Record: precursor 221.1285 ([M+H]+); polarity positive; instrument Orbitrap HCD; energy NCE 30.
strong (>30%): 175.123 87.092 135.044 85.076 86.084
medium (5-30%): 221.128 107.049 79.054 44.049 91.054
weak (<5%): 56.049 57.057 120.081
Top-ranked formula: C12H16N2O2
Elucidated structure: O=C(O)C(c1ccccc1)N1CCNCC1
